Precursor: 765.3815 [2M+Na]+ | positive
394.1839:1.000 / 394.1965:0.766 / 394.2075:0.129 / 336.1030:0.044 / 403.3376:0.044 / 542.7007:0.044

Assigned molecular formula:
C19H25N5O3
Instrument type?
Bruker timsTOF Pro 2
Which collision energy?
60 eV
CCS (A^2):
284.9
